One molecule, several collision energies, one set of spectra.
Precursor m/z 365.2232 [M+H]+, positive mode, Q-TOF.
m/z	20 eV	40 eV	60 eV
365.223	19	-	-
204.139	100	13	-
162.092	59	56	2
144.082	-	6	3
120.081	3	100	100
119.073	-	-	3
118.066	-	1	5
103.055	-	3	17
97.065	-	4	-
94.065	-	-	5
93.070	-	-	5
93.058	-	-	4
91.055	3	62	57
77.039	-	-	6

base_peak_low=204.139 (C13H18NO+); base_peak_high=120.081 (C8H10N+)
{"fragments": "204.139 C13H18NO+; 162.092 C10H12NO+; 120.081 C8H10N+; 103.055 C8H7+; 91.055 C7H7+", "formula": "C23H28N2O2", "smiles": "CC(=O)Nc1cccc(C(C)N(Cc2ccccc2)C(=O)C2CCCC2)c1"}
